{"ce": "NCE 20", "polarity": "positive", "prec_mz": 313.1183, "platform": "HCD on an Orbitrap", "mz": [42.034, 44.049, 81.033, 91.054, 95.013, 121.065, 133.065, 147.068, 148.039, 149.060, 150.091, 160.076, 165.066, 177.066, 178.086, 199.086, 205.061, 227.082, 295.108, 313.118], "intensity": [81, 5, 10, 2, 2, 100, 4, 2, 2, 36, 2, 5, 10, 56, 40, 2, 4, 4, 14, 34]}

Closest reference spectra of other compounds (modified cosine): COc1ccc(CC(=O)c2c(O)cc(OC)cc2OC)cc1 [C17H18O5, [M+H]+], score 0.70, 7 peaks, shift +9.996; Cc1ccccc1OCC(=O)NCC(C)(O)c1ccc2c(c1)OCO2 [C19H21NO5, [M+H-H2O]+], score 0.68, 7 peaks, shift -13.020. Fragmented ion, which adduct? [M+H]+. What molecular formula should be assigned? C17H16N2O4. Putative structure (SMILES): Cc1ccccc1OCC(=O)NCc1cc(-c2ccco2)on1.
